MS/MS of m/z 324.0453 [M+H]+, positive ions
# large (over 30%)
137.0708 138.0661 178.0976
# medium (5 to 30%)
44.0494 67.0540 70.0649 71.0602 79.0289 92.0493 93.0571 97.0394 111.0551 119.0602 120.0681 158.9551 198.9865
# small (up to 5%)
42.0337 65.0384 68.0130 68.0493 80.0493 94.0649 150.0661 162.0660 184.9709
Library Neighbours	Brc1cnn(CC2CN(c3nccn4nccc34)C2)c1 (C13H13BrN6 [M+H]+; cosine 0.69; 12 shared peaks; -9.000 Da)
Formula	C12H14BrN5O
Groups	methoxy; pyrazole; pyrimidine; aryl bromide
Smiles	c1nc(OC)cc(N2CC(Cn3cc(Br)cn3)C2)n1
Name	4-{3-[(4-bromo-1H-pyrazol-1-yl)methyl]azetidin-1-yl}-6-methoxypyrimidine
Instrument	Orbitrap ID-X
Collision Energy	NCE 60
